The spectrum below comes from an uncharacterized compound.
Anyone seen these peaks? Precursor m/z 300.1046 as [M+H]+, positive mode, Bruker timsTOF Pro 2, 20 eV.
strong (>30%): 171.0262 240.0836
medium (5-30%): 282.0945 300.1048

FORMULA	C14H15F2NO4
SMILES	COc1c(F)ccc(F)c1C(=O)N1CCCC1CC(=O)O
